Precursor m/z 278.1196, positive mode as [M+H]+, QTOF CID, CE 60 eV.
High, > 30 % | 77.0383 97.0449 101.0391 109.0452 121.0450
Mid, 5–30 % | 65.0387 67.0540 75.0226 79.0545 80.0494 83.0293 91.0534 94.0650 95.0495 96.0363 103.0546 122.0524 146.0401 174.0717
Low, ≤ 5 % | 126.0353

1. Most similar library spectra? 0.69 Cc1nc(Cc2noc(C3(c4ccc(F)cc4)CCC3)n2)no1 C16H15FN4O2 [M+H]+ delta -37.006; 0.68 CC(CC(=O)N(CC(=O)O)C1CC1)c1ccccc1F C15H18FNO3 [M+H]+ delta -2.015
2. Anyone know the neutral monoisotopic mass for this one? 277.1114
3. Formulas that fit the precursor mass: C10H19F4NOS (-0.1 ppm), C10H20ClN5S (-1.7 ppm), C15H16FNO3 (+3.3 ppm); 22 CHNOPSFCl formulas within 10 ppm
4. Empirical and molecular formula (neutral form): C15H16FNO3
5. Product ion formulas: 121.0450 C8H6F+, 109.0452 C7H6F+, 101.0391 C8H5+, 97.0449 C6H6F+, 95.0495 C6H7O+, 77.0383 C6H5+, 67.0540 C5H7+, 65.0387 C5H5+
6. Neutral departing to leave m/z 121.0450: C7H11NO3
7. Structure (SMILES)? C12(CC1)CC2C(=O)NCC(C(=O)O)c1ccc(F)cc1
